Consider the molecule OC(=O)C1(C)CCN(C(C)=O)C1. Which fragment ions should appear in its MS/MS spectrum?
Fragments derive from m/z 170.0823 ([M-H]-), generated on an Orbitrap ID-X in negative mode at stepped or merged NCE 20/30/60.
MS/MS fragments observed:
>30%: 58.029 [C2H4NO-] 126.092 [C7H12NO-] 128.071 [C6H10NO2-] 170.082 [C8H12NO3-]
5-30%: 41.998 [CNO-]
